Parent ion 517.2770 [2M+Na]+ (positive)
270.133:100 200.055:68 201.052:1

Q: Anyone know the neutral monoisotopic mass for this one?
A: 247.1433
Q: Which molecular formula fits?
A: C12H17N5O
Q: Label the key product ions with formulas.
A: 270.133 C12H17N5NaO+, 200.055 C7H7N5NaO+
Q: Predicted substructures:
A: amide; pyrimidine
Q: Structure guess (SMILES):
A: CCC(C)(C)NC(=O)c1nc2nccc(C)n2n1
Q: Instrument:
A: Bruker timsTOF Pro 2
Q: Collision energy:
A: 60 eV
Q: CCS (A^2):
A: 237.1
